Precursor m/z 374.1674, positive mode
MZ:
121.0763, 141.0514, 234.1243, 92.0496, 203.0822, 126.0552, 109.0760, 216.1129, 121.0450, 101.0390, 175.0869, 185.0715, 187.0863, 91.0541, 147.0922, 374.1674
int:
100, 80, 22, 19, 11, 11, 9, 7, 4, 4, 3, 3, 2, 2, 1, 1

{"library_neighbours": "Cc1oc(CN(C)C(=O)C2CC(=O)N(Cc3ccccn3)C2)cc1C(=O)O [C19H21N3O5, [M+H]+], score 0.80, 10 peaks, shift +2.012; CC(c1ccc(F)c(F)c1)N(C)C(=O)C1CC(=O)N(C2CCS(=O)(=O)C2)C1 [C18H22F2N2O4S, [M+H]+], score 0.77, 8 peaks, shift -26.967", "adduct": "[M+H]+", "formula": "C20H21F2N3O2", "smiles": "CC(c1ccc(F)c(F)c1)N(C)C(=O)C1CC(=O)N(Cc2ccccn2)C1", "instrument": "Bruker timsTOF Pro 2", "collision_energy": "40 eV", "ccs": "185.8"}
